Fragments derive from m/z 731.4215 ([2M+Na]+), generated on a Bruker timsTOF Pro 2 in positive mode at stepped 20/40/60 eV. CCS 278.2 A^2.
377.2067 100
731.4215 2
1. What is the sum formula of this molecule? C18H30N2O5
